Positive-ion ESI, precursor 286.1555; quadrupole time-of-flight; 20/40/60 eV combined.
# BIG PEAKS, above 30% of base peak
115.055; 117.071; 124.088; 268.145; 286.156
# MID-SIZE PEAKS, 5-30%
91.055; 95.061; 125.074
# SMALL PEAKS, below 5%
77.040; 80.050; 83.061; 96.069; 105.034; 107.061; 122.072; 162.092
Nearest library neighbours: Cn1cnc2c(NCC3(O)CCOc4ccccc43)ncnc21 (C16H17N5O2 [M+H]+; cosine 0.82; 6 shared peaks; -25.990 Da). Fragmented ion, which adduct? [M+H]+. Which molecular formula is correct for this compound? C16H19N3O2. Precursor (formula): C16H20N3O2+. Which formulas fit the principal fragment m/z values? 268.145 C16H18N3O+, 124.088 C6H10N3+, 117.071 C9H9+, 115.055 C9H7+, 91.055 C7H7+. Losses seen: H2O (water) to 268.145. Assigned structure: Cn1nccc1C(CO)NC(=O)C1Cc2ccccc2C1. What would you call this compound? N-[2-hydroxy-1-(1-methyl-1H-pyrazol-5-yl)ethyl]-2,3-dihydro-1H-indene-2-carboxamide.
